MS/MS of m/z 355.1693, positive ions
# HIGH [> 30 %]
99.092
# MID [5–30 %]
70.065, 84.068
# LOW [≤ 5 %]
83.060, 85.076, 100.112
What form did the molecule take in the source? [M+H]+. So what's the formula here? C17H26N2O4S. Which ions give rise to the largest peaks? 99.092 C5H11N2+, 84.068 C4H8N2+, 70.065 C4H8N+. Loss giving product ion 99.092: C12H16O4S. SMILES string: CCc1ccc(C(=O)O)cc1S(=O)(=O)N1CCN(CC(C)C)CC1. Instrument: Bruker timsTOF Pro 2. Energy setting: 60 eV. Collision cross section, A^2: 184.5.
